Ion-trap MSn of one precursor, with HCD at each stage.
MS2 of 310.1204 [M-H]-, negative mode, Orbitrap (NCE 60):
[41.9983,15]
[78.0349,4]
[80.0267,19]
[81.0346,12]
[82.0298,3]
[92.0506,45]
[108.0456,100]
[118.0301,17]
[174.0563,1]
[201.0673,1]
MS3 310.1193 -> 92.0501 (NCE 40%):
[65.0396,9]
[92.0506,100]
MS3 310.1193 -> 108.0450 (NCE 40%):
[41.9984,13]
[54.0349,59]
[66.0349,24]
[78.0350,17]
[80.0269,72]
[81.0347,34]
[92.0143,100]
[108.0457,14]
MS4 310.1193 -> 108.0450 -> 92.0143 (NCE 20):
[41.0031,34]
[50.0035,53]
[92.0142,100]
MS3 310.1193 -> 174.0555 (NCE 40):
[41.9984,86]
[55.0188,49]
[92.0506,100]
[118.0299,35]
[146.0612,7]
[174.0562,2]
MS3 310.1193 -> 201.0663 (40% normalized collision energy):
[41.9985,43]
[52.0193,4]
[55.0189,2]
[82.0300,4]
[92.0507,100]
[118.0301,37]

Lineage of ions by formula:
C17H16N3O3- -(C11H10N2O3)-> C6H6N-
C17H16N3O3- -(C11H10N2O2)-> C6H6NO- -(CH4)-> C5H2NO-
C17H16N3O3- -(C7H8N2O)-> C10H8NO2-
C17H16N3O3- -(C6H7NO)-> C11H9N2O2-
{"formula": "C17H17N3O3", "smiles": "Cn1c(C(=O)Nc2ccc(C(=O)NC3CC3)cc2)cccc1=O"}
